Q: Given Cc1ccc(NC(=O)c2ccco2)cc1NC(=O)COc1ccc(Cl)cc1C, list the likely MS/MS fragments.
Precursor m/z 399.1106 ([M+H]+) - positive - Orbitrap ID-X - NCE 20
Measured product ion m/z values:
<pre>
399.1102  100
381.1003  4
331.0843  13
258.0998  7
257.0922  14
229.0971  23
217.0971  16
216.0890  3
215.0816  17
201.1019  9
189.0657  6
161.0708  84
155.0257  11
149.0707  2
147.0677  4
95.0128  3
69.0333  2
</pre>
